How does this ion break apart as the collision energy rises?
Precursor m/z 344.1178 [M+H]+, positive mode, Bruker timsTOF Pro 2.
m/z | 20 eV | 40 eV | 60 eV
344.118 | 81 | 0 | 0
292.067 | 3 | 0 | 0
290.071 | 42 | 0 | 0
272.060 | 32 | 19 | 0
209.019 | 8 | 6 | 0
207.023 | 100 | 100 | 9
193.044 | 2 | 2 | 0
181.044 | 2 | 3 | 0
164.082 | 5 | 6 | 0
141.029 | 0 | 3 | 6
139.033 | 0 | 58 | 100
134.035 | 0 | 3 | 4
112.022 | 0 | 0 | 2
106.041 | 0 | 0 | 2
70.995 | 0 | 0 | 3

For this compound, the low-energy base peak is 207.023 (C9H7N2O2S+) and the high-energy base peak is 139.033 (C6H7N2S+).
Which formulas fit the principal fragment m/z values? 290.071 C12H12N5O2S+, 272.060 C12H10N5OS+, 207.023 C9H7N2O2S+, 139.033 C6H7N2S+. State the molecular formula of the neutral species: C16H17N5O2S. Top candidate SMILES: Cc1sc2ncc(C(=O)Nc3ccnn3CC3CC3)c(=O)n2c1C.
